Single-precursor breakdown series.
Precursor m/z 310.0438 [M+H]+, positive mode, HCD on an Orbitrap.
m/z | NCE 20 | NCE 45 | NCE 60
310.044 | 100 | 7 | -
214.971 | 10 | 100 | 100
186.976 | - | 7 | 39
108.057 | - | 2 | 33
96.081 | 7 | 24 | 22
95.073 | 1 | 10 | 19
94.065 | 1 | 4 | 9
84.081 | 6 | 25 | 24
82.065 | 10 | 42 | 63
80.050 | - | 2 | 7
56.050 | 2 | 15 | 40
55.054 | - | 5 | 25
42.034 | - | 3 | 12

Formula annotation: C14H16BrNO2
Chemical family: Benzofurans
Enter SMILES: o1c(C2CCNCC2)cc2cc(OC)cc(Br)c12
Proper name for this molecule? Brofaromine
